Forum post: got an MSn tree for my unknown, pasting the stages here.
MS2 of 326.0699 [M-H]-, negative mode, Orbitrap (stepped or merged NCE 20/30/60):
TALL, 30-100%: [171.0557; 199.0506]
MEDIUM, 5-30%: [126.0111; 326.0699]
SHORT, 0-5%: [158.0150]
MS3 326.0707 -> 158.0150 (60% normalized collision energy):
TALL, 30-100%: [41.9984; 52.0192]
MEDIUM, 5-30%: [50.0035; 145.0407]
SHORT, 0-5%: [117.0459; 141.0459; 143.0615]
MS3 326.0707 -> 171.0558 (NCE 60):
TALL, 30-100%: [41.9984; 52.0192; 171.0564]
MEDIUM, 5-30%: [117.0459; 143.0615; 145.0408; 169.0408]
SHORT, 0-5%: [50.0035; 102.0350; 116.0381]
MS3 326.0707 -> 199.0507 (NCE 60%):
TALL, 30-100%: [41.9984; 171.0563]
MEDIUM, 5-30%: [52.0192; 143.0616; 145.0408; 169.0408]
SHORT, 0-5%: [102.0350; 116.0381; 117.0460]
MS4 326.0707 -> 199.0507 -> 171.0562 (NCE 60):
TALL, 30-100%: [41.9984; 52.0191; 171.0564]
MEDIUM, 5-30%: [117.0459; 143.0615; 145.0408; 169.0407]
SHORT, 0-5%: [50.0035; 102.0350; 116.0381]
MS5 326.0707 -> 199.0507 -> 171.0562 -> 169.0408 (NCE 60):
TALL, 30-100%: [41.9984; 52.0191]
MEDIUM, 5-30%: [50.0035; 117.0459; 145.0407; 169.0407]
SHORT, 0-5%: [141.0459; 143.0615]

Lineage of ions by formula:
C17H13ClN3O2- -(C7H6ClNO)-> C10H7N2O-
C17H13ClN3O2- -(C6H6ClN)-> C11H7N2O2- -(CO)-> C10H7N2O- -(H2)-> C10H5N2O-
Formula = C17H14ClN3O2
Smiles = O=C(CCc1nc(=O)c2ccccc2[nH]1)Nc1cccc(Cl)c1
